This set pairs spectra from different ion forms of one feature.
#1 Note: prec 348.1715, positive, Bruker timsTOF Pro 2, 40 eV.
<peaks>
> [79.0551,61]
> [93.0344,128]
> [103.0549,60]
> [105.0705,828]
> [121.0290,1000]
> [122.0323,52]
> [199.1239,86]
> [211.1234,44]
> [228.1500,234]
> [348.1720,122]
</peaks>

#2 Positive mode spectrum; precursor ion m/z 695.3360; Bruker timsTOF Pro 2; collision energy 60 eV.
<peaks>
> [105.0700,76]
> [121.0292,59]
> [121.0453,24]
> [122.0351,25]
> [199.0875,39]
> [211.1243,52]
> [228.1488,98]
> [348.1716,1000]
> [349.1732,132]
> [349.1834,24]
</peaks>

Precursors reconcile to 347.1642 from 348.1715 as [M+H]+; 347.1644 from 695.3360 as [2M+H]+.
- Chemical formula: C21H21N3O2
- Top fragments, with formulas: from the [M+H]+ precursor, 228.1500 C14H18N3+, 199.1239 C13H15N2+, 121.0290 C7H5O2+, 105.0705 C8H9+, 93.0344 C6H5O+
- Please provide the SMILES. O=C(c1cccc(O)c1)N1CCc2c(ncn2CCc2ccccc2)C1
